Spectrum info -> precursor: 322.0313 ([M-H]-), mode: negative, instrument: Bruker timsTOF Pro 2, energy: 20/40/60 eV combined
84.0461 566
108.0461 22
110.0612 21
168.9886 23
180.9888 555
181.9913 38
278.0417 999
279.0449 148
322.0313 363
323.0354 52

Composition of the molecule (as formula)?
C15H14ClNO3S
Annotated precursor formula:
C15H13ClNO3S-
Identify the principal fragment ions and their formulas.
278.0417 C14H13ClNOS-, 180.9888 C9H6ClS-, 84.0461 C4H6NO-
Detected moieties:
carboxylic acid, amide, benzene ring, thiophene, aryl chloride
Assigned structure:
Cc1c(CNC(=O)C2(C(=O)O)CC2)sc2ccc(Cl)cc12
